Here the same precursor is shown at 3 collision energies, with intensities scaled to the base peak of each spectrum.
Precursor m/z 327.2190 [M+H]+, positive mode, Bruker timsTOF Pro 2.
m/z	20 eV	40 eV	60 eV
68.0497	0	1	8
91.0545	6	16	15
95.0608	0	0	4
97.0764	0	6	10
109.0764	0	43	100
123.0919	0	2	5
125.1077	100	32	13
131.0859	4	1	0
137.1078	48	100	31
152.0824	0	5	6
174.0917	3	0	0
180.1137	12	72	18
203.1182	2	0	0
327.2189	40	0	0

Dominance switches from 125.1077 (C7H13N2+) to 109.0764 (C6H9N2+) across the collision energy range.
Question: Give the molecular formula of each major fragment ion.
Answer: 180.1137 C9H14N3O+, 137.1078 C8H13N2+, 125.1077 C7H13N2+, 109.0764 C6H9N2+, 97.0764 C5H9N2+, 91.0545 C7H7+
Question: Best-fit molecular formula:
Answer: C19H26N4O
Question: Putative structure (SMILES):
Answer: CCn1nc(C)c(CNC(=O)N2CC(C)C2c2ccccc2)c1C
